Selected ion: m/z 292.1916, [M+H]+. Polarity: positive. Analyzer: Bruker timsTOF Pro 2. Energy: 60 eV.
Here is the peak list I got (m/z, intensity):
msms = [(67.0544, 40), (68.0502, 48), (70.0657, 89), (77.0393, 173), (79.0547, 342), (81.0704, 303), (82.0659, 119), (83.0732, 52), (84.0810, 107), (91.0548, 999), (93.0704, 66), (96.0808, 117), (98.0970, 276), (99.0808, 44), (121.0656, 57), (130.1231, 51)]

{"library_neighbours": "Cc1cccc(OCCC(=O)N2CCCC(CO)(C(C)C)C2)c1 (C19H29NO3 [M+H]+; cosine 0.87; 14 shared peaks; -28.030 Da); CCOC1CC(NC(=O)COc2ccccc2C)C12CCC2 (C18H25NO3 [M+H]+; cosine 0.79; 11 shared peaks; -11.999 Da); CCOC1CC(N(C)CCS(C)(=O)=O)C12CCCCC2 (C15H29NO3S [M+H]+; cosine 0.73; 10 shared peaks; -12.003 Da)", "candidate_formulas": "C17H25NO3 (+3.0 ppm), C12H26ClN5O (+6.0 ppm), C12H23F2N5O (-9.4 ppm); 10 CHNOPSFCl formulas within 10 ppm", "formula": "C17H25NO3", "fragments": "98.0970 C6H12N+, 96.0808 C6H10N+, 91.0548 C7H7+, 84.0810 C5H10N+, 82.0659 C5H8N+, 81.0704 C6H9+, 79.0547 C6H7+, 77.0393 C6H5+", "smiles": "COCC1(C)CCN(C(=O)CCOc2cccc(C)c2)C1"}
